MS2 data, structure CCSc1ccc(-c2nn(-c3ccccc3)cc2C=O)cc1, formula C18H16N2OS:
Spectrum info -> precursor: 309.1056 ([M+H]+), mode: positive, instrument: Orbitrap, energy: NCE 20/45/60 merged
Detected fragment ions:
dominant: [309.1056]
intermediate: [91.0538, 104.0490, 117.0568, 149.0290, 219.0917, 220.0997, 247.0868, 251.0639, 252.0718, 253.0797, 281.1112]
